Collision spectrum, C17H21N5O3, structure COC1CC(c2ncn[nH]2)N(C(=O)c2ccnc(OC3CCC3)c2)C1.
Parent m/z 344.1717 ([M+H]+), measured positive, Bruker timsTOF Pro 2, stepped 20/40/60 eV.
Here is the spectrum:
94.0295 14 C5H4NO+
100.0761 2 C5H10NO+
120.0566 13 C6H6N3+
122.0245 37 C6H4NO2+
163.0514 5 C8H7N2O2+
176.0716 4 C10H10NO2+
189.0667 14 C10H9N2O2+
195.0776 24 C9H11N2O3+
221.0926 6 C11H13N2O3+
249.1236 3 C13H17N2O3+
258.0992 3 C12H12N5O2+
290.1256 100 C13H16N5O3+
312.1460 2 C16H18N5O2+
344.1718 44 C17H22N5O3+
Collision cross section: 183.3
